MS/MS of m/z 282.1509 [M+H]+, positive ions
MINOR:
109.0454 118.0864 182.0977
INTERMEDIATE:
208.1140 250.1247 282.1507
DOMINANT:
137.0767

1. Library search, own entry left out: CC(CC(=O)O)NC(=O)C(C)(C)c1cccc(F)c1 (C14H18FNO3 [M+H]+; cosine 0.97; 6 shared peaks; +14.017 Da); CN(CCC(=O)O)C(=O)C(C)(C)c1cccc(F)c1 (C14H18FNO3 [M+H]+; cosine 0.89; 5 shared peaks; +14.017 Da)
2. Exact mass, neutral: 281.1427
3. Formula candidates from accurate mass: C15H20FNO3 (+3.2 ppm), C12H25Cl2N3 (+3.8 ppm), C13H22F3NS (+4.0 ppm), C9H21FN5O2P (+6.9 ppm), C12H24FNO3S (-8.8 ppm); 17 CHNOPSFCl formulas within 10 ppm
4. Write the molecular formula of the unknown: C15H20FNO3
5. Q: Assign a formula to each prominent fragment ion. 250.1247 C14H17FNO2+, 208.1140 C12H15FNO+, 182.0977 C10H13FNO+, 137.0767 C9H10F+, 118.0864 C5H12NO2+, 109.0454 C7H6F+
6. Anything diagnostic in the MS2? 109.0454 = fluorobenzyl
7. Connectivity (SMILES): COC(=O)CC(C)NC(=O)C(C)(C)c1ccc(F)cc1
8. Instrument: Bruker timsTOF Pro 2
9. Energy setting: 20 eV
10. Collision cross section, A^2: 162.4
